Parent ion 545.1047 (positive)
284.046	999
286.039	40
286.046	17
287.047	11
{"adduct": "[2M+Na]+", "formula": "C12H11N3O2S", "precursor_ion": "C24H22N6NaO4S2+", "instrument": "Bruker timsTOF Pro 2", "collision_energy": "20/40/60 eV combined"}
